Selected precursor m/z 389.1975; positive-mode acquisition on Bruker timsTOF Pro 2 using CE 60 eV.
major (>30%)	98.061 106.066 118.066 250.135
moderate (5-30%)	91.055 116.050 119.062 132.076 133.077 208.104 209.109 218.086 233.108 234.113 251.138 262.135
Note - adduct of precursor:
[M+H]+
Possible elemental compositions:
C23H24N4O2 (+0.8 ppm), C22H29ClN2O2 (-3.9 ppm), C14H31F2N4O2PS (+7.4 ppm); 88 CHNOPSFCl formulas within 10 ppm
Formula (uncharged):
C23H24N4O2
What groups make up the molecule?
amide; benzene ring; pyrrolidine; pyrazole
Deduced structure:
CC(=O)N1CCC(C(=O)Nc2cc(-c3ccc(C)cc3)nn2-c2ccccc2)C1
